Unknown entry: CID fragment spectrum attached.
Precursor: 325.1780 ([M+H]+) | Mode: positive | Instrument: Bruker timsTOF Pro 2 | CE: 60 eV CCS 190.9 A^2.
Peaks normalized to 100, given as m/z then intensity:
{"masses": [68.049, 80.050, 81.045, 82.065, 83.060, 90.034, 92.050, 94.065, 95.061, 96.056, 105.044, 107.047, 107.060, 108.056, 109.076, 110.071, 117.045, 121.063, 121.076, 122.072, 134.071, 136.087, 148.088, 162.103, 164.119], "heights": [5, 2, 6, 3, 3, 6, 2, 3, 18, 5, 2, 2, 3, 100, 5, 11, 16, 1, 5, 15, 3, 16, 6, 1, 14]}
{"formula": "C17H20N6O", "groups": "amide; aniline nitrogen; nitrile; pyridine; piperidine; pyrazole", "smiles": "Cc1nc(C(=O)NC2CCCN(c3cnn(C)c3)C2)ccc1C#N"}
